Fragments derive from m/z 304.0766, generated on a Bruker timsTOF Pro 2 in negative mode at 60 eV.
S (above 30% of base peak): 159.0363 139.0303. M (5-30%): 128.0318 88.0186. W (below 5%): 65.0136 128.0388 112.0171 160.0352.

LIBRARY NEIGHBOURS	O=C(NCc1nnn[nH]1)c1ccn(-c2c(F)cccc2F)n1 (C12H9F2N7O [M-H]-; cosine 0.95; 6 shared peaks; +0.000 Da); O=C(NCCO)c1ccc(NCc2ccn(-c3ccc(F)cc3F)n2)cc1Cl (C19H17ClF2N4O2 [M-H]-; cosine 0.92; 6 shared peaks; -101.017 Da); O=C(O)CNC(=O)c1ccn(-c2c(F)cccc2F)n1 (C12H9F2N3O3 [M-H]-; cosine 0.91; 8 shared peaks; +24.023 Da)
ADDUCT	[M-H]-
NEUTRAL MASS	305.0837
FORMULA	C12H9F2N7O
FRAGMENTS	159.0363 C9H4FN2-, 139.0303 C9H3N2-, 65.0136 C3HN2-
GROUPS	amide, benzene ring, pyrazole, aryl fluoride
SMILES	O=C(NCc1nnn[nH]1)c1ccn(-c2ccc(F)cc2F)n1
